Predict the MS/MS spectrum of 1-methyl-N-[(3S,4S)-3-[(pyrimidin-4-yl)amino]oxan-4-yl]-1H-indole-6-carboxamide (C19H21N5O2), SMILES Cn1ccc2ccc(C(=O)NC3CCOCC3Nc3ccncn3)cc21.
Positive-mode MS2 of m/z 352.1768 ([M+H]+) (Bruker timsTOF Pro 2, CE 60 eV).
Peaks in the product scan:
strong (>30%): 130.066 [C9H8N+] 158.061 [C10H8NO+]
medium (5-30%): 77.039 [C6H5+] 96.057 [C4H6N3+] 103.055 108.056 [C5H6N3+] 128.050 [C9H6N+]
weak (<5%): 122.072 [C6H8N3+]
CCS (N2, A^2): 194.1
